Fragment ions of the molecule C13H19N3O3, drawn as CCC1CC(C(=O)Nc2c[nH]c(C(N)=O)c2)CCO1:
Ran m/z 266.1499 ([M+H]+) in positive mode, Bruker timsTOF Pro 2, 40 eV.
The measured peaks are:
          m/z Rel. Int. [%]
===========================
      81.0455            29
      83.0613            55
      93.0705             8
      95.0865           100
     107.0248            41
     109.0402            98
     123.0812             6
     124.0510            11
     126.0670            17
     135.0193            12
     175.0510             8
     231.1136            49
Ion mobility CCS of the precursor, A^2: 166.3
